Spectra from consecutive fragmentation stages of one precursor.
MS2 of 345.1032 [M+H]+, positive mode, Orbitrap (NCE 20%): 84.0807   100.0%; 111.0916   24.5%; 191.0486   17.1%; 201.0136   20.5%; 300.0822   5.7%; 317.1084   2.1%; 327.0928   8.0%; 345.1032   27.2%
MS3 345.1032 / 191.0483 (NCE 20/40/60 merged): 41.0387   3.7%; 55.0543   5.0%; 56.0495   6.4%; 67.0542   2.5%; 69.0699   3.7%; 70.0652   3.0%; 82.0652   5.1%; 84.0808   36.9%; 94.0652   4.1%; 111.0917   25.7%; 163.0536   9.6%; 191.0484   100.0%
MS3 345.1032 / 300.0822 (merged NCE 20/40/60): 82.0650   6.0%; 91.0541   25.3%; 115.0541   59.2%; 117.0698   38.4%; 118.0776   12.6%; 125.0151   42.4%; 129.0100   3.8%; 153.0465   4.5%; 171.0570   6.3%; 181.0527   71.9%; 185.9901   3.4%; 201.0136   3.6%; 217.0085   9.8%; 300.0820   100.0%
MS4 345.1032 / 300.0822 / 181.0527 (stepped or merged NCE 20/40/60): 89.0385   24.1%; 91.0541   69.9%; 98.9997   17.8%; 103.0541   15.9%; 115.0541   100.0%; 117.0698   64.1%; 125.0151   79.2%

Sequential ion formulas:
C15H22ClN2O3S+, minus C9H11Cl gives C6H11N2O3S+
C15H22ClN2O3S+, minus CH3NO gives C14H19ClNO2S+
Formula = C15H21ClN2O3S
Smiles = CC(C)c1ccc(Cl)c(S(=O)(=O)NC2CCCCNC2=O)c1
